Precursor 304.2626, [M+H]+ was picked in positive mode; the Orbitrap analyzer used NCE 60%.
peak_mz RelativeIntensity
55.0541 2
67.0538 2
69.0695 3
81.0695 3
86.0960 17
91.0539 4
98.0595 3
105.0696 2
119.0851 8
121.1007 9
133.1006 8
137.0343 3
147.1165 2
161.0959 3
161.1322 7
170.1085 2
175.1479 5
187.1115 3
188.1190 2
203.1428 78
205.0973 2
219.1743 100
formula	C20H33NO
precursor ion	C20H34NO+
neutral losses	C5H11N (piperidine) to 219.1743
smiles	CC(C)(C)c1cc(CN2CCCCC2)cc(C(C)(C)C)c1O
